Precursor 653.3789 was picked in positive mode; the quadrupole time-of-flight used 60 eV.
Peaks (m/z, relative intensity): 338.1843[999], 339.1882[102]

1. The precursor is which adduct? [2M+Na]+
2. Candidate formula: C18H25N3O2
3. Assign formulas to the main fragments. 338.1843 C18H25N3NaO2+
